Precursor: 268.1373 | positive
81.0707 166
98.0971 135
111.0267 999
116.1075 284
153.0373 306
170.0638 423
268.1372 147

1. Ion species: [M+H]+
2. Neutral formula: C14H21NO2S
3. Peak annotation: 170.0638 C8H12NOS+; 153.0373 C8H9OS+; 116.1075 C6H14NO+; 111.0267 C6H7S+; 81.0707 C6H9+
4. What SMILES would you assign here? Cc1ccc(CCC(=O)NC2(CO)CCCC2)s1
5. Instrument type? Bruker timsTOF Pro 2
6. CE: 20 eV
7. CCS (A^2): 158.9
